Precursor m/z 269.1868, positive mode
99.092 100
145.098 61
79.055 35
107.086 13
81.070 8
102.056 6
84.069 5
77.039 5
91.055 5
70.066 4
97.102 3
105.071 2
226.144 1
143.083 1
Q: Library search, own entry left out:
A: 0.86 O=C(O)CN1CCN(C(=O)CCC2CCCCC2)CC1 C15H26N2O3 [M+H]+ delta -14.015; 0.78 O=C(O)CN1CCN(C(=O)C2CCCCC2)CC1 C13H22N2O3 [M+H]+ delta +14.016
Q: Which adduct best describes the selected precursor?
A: [M+H]+
Q: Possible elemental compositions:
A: C14H24N2O3 (+3.1 ppm), C12H21FN6 (-6.2 ppm), C8H25N6O2P (+6.9 ppm), C14H27ClF2 (+9.7 ppm); 10 CHNOPSFCl formulas within 10 ppm
Q: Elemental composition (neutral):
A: C14H24N2O3
Q: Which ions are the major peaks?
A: 145.098 C6H13N2O2+, 107.086 C8H11+, 99.092 C5H11N2+, 81.070 C6H9+, 79.055 C6H7+
Q: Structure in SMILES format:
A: O=C(O)CN1CCN(C(=O)CCC2CCCC2)CC1
Q: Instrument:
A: Bruker timsTOF Pro 2
Q: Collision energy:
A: 40 eV
Q: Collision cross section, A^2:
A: 175.1
